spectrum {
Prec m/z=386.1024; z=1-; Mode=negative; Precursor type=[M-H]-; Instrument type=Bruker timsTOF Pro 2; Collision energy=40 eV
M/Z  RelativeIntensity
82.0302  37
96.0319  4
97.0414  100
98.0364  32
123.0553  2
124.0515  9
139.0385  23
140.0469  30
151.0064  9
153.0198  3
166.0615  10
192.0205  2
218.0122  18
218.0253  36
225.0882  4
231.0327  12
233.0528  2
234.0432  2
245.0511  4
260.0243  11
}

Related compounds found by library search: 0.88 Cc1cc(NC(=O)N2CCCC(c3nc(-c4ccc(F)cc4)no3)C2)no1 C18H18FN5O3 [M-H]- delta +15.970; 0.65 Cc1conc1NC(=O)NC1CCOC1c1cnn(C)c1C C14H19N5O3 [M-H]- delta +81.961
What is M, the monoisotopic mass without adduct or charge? 387.1098
Possible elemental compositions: C17H18N5O4P (+0.1 ppm), C18H18ClN5O3 (-0.4 ppm), C17H15F2N7S (+4.9 ppm), C13H16ClF2N9O (-9.7 ppm); 133 CHNOPSFCl formulas within 10 ppm
What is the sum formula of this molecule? C18H18ClN5O3
Annotated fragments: 218.0122 C10H5ClN3O-, 140.0469 C5H6N3O2-, 98.0364 C3H4N3O-, 97.0414 C4H5N2O-, 82.0302 C4H4NO-
Best-matching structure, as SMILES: C1CC(c2nc(-c3ccc(Cl)cc3)no2)CN(C(=O)Nc2cc(C)on2)C1
